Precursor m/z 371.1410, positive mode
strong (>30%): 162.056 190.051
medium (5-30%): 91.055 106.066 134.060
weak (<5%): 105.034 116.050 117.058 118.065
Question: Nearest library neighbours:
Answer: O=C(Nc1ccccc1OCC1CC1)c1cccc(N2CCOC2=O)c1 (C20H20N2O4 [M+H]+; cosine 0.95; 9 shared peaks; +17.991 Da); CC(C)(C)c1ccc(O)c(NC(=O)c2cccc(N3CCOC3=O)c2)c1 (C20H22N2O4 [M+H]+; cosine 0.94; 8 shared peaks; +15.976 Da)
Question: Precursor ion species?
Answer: [M+H]+
Question: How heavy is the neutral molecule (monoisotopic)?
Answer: 370.1329
Question: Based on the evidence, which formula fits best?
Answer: C20H19FN2O4
Question: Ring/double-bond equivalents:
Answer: 12
Question: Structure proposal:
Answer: O=C(Nc1cc(F)ccc1OCC1CC1)c1cccc(N2CCOC2=O)c1
Question: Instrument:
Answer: Bruker timsTOF Pro 2
Question: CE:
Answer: 40 eV
Question: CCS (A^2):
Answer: 187.9
